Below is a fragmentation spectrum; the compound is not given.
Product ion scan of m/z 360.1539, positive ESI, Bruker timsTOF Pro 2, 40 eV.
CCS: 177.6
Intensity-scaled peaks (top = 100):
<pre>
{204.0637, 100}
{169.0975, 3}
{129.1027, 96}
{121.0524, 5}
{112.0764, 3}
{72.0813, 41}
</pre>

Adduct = [M+H]+
Formula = C16H20F3N3O3
Smiles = O=C(CNc1cccc(OCC(F)(F)F)c1)NCC(=O)N1CCCC1
Name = N-[2-oxo-2-(pyrrolidin-1-yl)ethyl]-2-{[3-(2,2,2-trifluoroethoxy)phenyl]amino}acetamide
